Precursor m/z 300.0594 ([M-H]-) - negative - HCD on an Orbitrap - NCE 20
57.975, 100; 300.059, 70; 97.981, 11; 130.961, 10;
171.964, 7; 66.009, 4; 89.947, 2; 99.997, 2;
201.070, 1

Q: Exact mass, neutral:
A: 301.0667
Q: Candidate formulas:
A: C10H15N5O2S2 (-0.1 ppm), C16H13FNO2P (-0.4 ppm), C15H9F2N3O2 (+1.3 ppm), C9H15Cl2F2N5 (-1.9 ppm); 26 CHNOPSFCl formulas within 5 ppm
Q: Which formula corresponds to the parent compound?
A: C10H15N5O2S2
Q: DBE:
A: 6
Q: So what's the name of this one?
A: 1-{[(5-amino-1,3,4-thiadiazol-2-yl)sulfanyl]acetyl}piperidine-4-carboxamide
Q: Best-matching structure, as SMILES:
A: C1CC(C(N)=O)CCN1C(=O)CSc1nnc(N)s1
